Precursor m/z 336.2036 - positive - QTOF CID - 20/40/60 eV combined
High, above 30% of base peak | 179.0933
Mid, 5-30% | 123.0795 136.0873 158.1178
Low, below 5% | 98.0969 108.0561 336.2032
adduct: [M+H]+
fragments: 179.0933 C8H11N4O+; 158.1178 C8H16NO2+; 136.0873 C7H10N3+; 123.0795 C8H11O+; 108.0561 C5H6N3+
formula: C16H25N5O3
rdbe: 7
groups: ester, methoxy, urea, pyrrolidine
smiles: C1CCn2c1nnc2CCNC(=O)N1CC(C)C(C)(C(=O)OC)C1
